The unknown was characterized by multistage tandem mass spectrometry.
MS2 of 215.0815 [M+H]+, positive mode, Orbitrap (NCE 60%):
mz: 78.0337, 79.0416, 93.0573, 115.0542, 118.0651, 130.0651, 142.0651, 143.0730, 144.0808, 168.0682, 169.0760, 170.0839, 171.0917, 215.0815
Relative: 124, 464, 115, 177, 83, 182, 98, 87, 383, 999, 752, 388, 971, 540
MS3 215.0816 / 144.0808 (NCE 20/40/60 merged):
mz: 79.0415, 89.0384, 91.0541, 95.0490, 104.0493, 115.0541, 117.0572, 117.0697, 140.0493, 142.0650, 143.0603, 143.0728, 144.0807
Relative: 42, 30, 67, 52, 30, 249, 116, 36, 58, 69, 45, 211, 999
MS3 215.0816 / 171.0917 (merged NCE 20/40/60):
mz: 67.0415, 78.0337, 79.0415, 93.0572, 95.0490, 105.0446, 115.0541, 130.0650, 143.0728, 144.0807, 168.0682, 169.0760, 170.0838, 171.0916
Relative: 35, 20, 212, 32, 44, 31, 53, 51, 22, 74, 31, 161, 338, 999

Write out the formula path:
C12H11N2O2+, minus CO2 gives C11H11N2+
{"formula": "C12H10N2O2", "smiles": "O=C(O)c1cccc(Nc2ccncc2)c1", "name": "3-[(pyridin-4-yl)amino]benzoic acid"}
